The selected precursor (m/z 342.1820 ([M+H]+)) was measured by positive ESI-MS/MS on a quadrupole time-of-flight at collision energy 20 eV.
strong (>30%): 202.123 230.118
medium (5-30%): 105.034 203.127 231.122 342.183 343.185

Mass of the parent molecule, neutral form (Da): 341.1739. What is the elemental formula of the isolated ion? C19H24N3O3+. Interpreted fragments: 230.118 C14H16NO2+, 202.123 C13H16NO+, 105.034 C7H5O+. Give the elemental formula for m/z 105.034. C7H5O+. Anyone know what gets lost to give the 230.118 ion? C5H8N2O. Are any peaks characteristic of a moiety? 105.034 = benzoyl. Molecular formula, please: C19H23N3O3. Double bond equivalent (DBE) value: 10. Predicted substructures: amide, benzene ring, piperidine. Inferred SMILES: CN(Cc1ccon1)C(=O)C1(C)CCCN(C(=O)c2ccccc2)C1.
